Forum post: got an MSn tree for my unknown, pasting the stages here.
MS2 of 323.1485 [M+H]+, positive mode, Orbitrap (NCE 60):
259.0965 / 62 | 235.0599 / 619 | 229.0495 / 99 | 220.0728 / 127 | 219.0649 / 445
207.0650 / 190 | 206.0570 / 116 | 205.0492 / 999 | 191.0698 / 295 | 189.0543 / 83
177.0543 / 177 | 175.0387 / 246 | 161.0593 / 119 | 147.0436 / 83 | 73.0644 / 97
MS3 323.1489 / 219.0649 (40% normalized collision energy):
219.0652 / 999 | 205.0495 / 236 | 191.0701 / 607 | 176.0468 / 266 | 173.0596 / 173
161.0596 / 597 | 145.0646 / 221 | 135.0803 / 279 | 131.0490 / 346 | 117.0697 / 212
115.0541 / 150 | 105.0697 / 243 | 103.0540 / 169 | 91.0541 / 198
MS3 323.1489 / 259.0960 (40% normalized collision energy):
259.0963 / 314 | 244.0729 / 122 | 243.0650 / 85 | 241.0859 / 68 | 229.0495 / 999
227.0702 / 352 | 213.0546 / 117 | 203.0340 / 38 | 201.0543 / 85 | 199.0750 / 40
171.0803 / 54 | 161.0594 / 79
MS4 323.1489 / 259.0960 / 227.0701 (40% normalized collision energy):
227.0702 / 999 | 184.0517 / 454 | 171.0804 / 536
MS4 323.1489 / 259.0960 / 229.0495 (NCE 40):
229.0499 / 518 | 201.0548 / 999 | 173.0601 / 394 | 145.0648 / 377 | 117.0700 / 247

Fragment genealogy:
C17H23O6+, minus C5H12O2 gives C12H11O4+
C17H23O6+, minus C2H8O2 gives C15H15O4+, minus CH4O gives C14H11O3+
C17H23O6+, minus C2H8O2 gives C15H15O4+, minus C2H6 gives C13H9O4+
{"formula": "C17H22O6", "smiles": "COc1cc2oc(=O)ccc2c(OC)c1CC(O)C(C)(C)OC", "name": "6-[(2S)-2-hydroxy-3-methoxy-3-methylbutyl]-5,7-dimethoxychromen-2-one", "reported_from": "Toddalia asiatica"}
